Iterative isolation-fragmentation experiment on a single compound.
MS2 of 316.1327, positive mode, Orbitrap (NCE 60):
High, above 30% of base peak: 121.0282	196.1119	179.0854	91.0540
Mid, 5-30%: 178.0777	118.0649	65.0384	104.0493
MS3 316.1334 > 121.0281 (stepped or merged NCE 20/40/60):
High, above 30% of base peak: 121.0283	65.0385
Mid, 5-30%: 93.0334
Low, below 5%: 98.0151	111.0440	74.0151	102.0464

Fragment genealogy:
C21H18NO2+ -(C14H13N)-> C7H5O2+
Anyone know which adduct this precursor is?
[M+H]+
Deduce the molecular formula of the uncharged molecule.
C21H17NO2
Give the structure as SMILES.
Oc1ccccc1C1=NC(c2ccccc2)C(c2ccccc2)O1
